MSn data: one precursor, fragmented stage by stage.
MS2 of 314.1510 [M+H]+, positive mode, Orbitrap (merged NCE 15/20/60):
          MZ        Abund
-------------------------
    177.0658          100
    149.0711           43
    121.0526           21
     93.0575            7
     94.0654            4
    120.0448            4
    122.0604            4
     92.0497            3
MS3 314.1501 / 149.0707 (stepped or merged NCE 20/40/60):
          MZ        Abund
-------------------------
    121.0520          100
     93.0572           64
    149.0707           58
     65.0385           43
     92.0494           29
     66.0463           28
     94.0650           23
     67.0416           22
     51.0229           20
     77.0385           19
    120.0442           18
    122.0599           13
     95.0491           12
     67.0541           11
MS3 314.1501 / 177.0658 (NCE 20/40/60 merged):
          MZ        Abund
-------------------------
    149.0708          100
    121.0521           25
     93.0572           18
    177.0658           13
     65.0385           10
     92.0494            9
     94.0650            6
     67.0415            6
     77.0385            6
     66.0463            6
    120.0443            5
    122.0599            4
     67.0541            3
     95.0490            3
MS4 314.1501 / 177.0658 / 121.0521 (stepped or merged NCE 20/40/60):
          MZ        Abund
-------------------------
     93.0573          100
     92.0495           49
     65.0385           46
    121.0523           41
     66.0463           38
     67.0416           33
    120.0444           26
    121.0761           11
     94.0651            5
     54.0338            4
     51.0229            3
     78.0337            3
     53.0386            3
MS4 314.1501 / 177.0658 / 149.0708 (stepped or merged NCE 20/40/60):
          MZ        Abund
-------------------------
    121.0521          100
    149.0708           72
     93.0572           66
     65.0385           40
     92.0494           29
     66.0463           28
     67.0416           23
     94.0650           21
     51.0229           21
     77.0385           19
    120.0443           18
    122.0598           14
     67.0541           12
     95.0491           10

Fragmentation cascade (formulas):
C17H20N3O3+, minus C9H11NO2 gives C8H9N2O+
C17H20N3O3+, minus C8H11NO gives C9H9N2O2+, minus C2H2NO gives C7H7NO+
C17H20N3O3+, minus C8H11NO gives C9H9N2O2+, minus CO gives C8H9N2O+
Q: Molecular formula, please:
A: C17H19N3O3
Q: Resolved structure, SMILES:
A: CCOc1ccccc1NC(=O)Cn1nc(C2CC2)ccc1=O
